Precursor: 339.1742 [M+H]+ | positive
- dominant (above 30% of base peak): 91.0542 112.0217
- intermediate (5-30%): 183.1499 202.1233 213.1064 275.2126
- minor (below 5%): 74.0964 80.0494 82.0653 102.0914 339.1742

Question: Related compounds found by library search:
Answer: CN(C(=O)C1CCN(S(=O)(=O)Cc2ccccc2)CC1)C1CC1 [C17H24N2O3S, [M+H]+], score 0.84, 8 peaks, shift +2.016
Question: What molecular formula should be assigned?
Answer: C17H26N2O3S
Question: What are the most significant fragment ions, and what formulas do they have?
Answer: 213.1064 C10H17N2OS+, 183.1499 C10H19N2O+, 112.0217 C5H6NS+, 91.0542 C7H7+, 82.0653 C5H8N+, 74.0964 C4H12N+
Question: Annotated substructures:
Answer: amide; sulfonamide; benzene ring; piperidine
Question: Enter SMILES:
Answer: CCN(CC)C(=O)C1CCN(S(=O)(=O)Cc2ccccc2)CC1
Question: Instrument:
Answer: Orbitrap ID-X
Question: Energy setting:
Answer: 30% (normalized)
